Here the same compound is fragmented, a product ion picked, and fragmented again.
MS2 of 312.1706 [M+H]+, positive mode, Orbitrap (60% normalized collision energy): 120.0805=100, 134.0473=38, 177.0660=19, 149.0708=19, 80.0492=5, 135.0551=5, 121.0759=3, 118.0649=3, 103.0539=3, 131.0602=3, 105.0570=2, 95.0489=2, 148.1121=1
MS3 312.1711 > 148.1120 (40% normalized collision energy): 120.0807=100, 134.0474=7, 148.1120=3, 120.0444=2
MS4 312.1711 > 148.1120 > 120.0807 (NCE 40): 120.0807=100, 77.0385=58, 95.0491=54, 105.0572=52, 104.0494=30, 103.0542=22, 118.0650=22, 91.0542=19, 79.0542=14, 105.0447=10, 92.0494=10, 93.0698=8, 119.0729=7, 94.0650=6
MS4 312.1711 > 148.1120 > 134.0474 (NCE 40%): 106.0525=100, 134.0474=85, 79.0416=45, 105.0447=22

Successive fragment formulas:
C18H22N3O2+ -(C8H8N2O2)-> C10H14N+ -(C2H4)-> C8H10N+
formula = C18H21N3O2
smiles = CN(CCCNc1cccc2c1NC(=O)CO2)c1ccccc1
